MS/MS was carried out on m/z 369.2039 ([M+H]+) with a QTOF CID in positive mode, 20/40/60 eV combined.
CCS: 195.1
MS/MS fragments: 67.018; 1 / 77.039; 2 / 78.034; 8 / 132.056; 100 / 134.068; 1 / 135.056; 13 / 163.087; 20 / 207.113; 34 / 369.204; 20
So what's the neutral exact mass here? 368.1961
Elemental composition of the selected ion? C19H25N6O2+
Fragment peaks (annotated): 207.113 C11H15N2O2+; 163.087 C9H11N2O+; 135.056 C7H7N2O+; 132.056 C7H6N3+; 78.034 C5H4N+
Which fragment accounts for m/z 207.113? C11H15N2O2+
Which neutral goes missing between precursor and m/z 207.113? C8H10N4
Elemental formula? C19H24N6O2
From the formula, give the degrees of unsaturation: 11
What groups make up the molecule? amide; pyridine; pyrazole
SMILES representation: CCn1nc(C(=O)N(C)Cc2nnc3ccccn23)c2c1C(C)OC(C)C2
